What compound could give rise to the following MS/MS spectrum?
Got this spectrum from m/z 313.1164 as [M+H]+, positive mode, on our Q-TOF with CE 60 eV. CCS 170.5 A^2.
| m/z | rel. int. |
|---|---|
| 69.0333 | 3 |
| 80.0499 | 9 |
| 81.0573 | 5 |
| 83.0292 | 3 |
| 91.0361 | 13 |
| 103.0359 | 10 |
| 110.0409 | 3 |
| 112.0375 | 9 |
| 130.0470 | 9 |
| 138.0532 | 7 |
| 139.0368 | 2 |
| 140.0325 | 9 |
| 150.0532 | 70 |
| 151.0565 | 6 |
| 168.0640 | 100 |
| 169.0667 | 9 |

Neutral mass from [M+H]+: 313.1164 - 1.0073 = 312.1091 Da.
formula_candidates=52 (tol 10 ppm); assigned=C15H15F3N2O2; error=+1.8 ppm; rdbe=8
Proposed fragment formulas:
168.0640 C6H9F3NO+, loss of C9H7NO
150.0532 C6H7F3N+, loss of C9H9NO2
112.0375 C3H5F3N+, loss of C12H11NO2
103.0359 C5H5F2+, loss of C10H11FN2O2
91.0361 C4H5F2+, loss of C11H11FN2O2
Fragment-to-structure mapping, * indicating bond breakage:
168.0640 *CN1CCC(O)(C(F)(F)F)C1
150.0532 *CN1CCC(*)(C(F)(F)F)C1
Taken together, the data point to OC1(C(F)(F)F)CCN(Cc2cc(-c3ccccc3)on2)C1 (C15H15F3N2O2).
